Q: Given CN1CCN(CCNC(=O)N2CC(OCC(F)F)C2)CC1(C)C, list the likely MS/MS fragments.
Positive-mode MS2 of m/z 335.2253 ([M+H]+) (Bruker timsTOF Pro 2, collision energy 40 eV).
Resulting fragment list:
High [above 30% of base peak]: 207.0948 [C8H13F2N2O2+]
Mid [5-30%]: 99.0559 [C4H7N2O+] 141.1039 [C7H13N2O+] 167.1194 198.1610 [C10H20N3O+]
Low [below 5%]: 113.0719 [C5H9N2O+] 127.0873 [C6H11N2O+]
